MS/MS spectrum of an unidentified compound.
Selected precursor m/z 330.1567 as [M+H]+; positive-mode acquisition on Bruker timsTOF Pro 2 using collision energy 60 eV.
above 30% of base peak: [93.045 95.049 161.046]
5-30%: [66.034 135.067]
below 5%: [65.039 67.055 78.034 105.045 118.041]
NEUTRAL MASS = 329.1488
PRECURSOR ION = C16H20N5O3+
FRAGMENTS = 161.046 C7H5N4O+, 135.067 C6H7N4+, 95.049 C6H7O+, 93.045 C5H5N2+, 66.034 C4H4N+
FORMULA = C16H19N5O3
RDBE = 10
GROUPS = methoxy; urea; pyridine; furan
SMILES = COCCN(Cc1ccc(C)o1)C(=O)Nc1nnc2ccccn12
